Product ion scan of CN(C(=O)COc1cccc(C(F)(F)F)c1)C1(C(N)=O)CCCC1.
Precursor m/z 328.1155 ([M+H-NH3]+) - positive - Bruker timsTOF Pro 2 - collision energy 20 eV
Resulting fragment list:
98.0971 10 C6H12N+
272.1259 18 C14H17F3NO+
300.1207 100 C15H17F3NO2+
328.1155 4 C16H17F3NO3+
Ion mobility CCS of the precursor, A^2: 169.4
